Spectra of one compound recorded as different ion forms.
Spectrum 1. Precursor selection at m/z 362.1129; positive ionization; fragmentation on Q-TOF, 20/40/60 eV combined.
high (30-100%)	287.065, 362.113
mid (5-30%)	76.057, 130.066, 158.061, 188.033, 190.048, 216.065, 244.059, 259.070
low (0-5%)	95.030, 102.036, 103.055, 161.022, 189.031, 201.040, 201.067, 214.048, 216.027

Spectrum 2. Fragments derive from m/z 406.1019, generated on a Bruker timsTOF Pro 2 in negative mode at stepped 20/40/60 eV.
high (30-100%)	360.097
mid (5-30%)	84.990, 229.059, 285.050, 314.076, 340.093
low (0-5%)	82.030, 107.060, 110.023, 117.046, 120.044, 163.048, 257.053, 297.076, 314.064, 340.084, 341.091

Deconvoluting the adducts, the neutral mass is 361.1056 from 362.1129 as [M+H]+; 361.1037 from 406.1019 as [M+HCOO]-.
1. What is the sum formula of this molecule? C15H15F4N3O3
2. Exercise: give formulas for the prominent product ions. from the [M+H]+ precursor, 287.065 C12H10F3N2O3+, 158.061 C7H9FNO2+, 130.066 C6H9FNO+, 76.057 C3H7FN+
3. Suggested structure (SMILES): O=C(NC1CCN(c2cccc(OC(F)(F)F)c2)C1=O)N1CC(F)C1
